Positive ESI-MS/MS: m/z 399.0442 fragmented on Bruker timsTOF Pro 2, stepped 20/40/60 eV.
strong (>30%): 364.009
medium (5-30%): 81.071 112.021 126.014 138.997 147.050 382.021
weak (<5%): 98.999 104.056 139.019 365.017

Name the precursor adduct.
[M+NH4]+
Which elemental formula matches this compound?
C13H16ClNO6S2
Which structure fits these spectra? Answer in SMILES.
O=C(O)c1ccc(S(=O)(=O)NCC2CCCS(=O)(=O)C2)c(Cl)c1
